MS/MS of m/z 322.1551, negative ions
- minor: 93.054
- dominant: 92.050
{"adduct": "[M-H]-", "candidate_formulas": "C11H22F5N3O2 (-2.6 ppm), C19H21N3O2 (-3.1 ppm), C17H20F3N3 (+4.5 ppm), C9H22FN9OS (-8.8 ppm); 26 CHNOPSFCl formulas within 10 ppm", "formula": "C19H21N3O2", "fragments": "92.050 C6H6N-", "smiles": "Cc1ccc(CN2CCC(NC(=O)Cc3ccncc3)C2=O)cc1", "instrument": "Bruker timsTOF Pro 2", "collision_energy": "60 eV", "ccs": "183.9"}
